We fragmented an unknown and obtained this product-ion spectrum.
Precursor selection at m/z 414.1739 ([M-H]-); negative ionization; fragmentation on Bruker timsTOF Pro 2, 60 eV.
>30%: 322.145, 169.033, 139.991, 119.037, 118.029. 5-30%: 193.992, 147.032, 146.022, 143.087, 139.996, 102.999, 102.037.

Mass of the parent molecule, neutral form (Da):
415.1817
Parent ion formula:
C23H28NO4S-
Elemental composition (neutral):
C23H29NO4S
Note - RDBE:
10
Contained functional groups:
amide, sulfone, benzene ring
Tentative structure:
CCS(=O)(=O)c1ccc(C(C)NC(=O)C2(c3ccc(C)cc3)CCOCC2)cc1
